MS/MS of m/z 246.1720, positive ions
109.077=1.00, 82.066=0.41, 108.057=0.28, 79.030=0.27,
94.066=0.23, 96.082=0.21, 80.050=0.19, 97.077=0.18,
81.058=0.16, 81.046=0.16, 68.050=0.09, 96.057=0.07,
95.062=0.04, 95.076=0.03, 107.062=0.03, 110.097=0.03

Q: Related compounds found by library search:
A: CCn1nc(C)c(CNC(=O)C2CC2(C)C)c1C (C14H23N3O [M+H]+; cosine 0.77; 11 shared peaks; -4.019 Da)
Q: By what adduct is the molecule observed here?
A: [M+H]+
Q: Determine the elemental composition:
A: C13H19N5
Q: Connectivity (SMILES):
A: CCCn1nc(C)c(CNc2cnccn2)c1C
Q: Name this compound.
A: N-[(3,5-dimethyl-1-propyl-1H-pyrazol-4-yl)methyl]pyrazin-2-amine
Q: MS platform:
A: Bruker timsTOF Pro 2
Q: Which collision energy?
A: 60 eV
Q: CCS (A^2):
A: 158.7
